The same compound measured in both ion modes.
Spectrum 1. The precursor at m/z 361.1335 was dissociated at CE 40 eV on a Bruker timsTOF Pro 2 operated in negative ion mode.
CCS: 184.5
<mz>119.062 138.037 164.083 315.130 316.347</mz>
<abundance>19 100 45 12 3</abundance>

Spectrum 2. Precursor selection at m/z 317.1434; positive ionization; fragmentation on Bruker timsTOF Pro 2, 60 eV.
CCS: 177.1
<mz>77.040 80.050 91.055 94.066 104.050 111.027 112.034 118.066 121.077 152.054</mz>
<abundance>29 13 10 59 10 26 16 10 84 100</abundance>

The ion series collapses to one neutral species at 316.1353 from 361.1335 as [M+HCOO]-; 316.1361 from 317.1434 as [M+H]+.
formula: C16H20N4OS
fragments: from the [M+HCOO]- precursor, 315.130 C16H19N4OS-; 164.083 C8H10N3O-; 138.037 C7H8NS-; 119.062 C7H7N2-
smiles: O=C(NCc1nc2c(s1)CCCC2)C1CCc2cn[nH]c2C1
